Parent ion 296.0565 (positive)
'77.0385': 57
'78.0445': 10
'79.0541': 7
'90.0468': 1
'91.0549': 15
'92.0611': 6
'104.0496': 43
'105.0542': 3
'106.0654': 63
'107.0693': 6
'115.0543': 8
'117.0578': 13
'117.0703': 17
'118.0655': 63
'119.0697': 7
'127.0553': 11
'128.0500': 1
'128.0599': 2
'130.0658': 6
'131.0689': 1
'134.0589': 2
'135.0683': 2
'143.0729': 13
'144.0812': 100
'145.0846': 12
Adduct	[M+H]+
Neutral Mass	295.0490
Candidate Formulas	C11H12F3NO3S (+0.8 ppm), C8H10F5NO5 (+4.4 ppm), C6H15F2N3O4S2 (+6.8 ppm), C17H10FNOS (+8.5 ppm); 51 CHNOPSFCl formulas within 10 ppm
Formula	C11H12F3NO3S
Precursor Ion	C11H13F3NO3S+
Fragments	144.0812 C10H10N+, 143.0729 C10H9N+, 118.0655 C8H8N+, 117.0703 C9H9+, 117.0578 C8H7N+, 106.0654 C7H8N+, 104.0496 C7H6N+, 77.0385 C6H5+
Smiles	FC(F)(F)S(=O)(=O)c1ccccc1N1CCC(O)C1
Instrument	Bruker timsTOF Pro 2
Collision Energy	60 eV
Ccs	151.9
